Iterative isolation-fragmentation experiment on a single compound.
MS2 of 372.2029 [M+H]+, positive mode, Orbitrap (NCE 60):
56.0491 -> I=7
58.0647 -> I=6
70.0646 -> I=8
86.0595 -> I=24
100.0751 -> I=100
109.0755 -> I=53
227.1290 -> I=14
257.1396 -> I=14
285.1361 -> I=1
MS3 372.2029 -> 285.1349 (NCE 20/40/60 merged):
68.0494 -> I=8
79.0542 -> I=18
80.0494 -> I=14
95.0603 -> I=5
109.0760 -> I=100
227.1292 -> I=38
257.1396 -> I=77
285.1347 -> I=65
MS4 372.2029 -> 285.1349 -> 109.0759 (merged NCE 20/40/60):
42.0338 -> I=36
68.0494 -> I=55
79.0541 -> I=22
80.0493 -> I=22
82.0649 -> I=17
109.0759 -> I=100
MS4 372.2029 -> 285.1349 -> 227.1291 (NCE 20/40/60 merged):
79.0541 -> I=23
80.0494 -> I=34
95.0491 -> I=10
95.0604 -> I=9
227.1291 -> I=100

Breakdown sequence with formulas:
C19H26N5O3+ -(C4H9NO)-> C15H17N4O2+ -(C2H2O2)-> C13H15N4+
Predicted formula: C19H25N5O3. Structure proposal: C1CCc2c(nc(-n3nc(C)cc3C)n(CC(=O)N3CCOCC3)c2=O)C1.
